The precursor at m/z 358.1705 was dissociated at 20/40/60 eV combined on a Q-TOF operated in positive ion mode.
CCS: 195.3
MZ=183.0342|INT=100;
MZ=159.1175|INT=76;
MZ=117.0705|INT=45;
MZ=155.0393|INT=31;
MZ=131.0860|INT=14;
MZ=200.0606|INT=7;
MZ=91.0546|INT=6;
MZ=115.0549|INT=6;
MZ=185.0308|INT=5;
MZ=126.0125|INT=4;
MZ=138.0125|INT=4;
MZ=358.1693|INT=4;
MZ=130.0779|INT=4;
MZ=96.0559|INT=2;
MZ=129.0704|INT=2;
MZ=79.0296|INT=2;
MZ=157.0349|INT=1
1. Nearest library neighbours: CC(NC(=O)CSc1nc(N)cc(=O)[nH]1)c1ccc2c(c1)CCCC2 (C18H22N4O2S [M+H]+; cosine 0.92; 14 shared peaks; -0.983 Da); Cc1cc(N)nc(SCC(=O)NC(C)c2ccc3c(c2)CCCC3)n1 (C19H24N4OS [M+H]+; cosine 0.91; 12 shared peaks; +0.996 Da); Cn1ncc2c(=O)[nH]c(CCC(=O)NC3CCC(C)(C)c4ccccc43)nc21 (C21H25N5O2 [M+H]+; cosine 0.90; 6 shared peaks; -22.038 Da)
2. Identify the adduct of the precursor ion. [M+H]+
3. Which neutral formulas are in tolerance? C18H23N5OS (+2.5 ppm), C23H20FN3 (-2.5 ppm), C15H29F2NO2S2 (+6.8 ppm); 51 CHNOPSFCl formulas within 10 ppm
4. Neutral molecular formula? C18H23N5OS
5. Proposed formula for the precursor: C18H24N5OS+
6. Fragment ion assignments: 200.0606 C6H10N5OS+; 183.0342 C6H7N4OS+; 159.1175 C12H15+; 155.0393 C5H7N4S+; 131.0860 C10H11+; 117.0705 C9H9+; 115.0549 C9H7+; 91.0546 C7H7+
7. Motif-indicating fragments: 91.0546 = benzyl/tropylium
8. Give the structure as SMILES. CC(NC(=O)CSc1nc(N)cc(N)n1)c1ccc2c(c1)CCCC2
